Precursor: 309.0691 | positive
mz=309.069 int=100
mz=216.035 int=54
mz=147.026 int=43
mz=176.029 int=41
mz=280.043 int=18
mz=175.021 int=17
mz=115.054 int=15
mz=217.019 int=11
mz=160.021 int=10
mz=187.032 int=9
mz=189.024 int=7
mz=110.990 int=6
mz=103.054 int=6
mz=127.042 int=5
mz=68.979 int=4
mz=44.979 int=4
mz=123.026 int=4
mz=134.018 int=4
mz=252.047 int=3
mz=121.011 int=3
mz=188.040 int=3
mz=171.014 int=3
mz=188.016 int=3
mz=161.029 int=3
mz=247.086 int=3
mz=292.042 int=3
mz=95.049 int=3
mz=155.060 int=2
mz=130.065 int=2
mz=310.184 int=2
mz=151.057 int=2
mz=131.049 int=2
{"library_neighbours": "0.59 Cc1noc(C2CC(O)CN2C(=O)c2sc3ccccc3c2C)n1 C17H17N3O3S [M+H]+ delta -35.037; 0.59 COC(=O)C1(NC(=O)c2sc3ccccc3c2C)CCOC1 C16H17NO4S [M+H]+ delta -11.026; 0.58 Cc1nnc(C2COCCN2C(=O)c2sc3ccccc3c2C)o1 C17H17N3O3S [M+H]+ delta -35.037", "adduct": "[M+H-H2O]+", "candidate_formulas": "C17H14N2O3S (-0.4 ppm), C7H18ClF2N4O4P (+0.5 ppm), C12H15ClN6OS (+2.2 ppm), C10H20ClN4O2PS (-2.8 ppm), C14H12F2N2O5 (+2.9 ppm); 43 CHNOPSFCl formulas within 5 ppm", "formula": "C17H14N2O3S", "groups": "alcohol; benzene ring; furan; thiophene", "smiles": "OC(CNc1nc2ccccc2o1)c1ccc(-c2ccco2)s1", "instrument": "Orbitrap ID-X, MSn scans merged into one pseudo-MS2", "collision_energy": "merged NCE 20/40/45/60"}
